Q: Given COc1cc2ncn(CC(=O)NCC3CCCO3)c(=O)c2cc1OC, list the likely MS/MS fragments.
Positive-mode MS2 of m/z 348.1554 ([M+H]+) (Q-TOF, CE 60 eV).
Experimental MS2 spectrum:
77.038  5 [C6H5+]; 119.037  7; 134.060  8; 145.040  5 [C8H5N2O+]; 146.048  8 [C8H6N2O+]; 147.032  15; 147.054  5; 162.042  6; 162.055  11; 163.050  23 [C8H7N2O2+]; 173.035  10 [C9H5N2O2+]; 174.043  22 [C9H6N2O2+]; 189.066  100 [C10H9N2O2+]; 190.050  37 [C10H8NO3+]; 191.046  67 [C9H7N2O3+]; 192.057  55; 193.055  5; 203.046  6 [C10H7N2O3+]; 207.077  37 [C10H11N2O3+]; 219.076  9 [C11H11N2O3+]
CCS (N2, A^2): 190.1
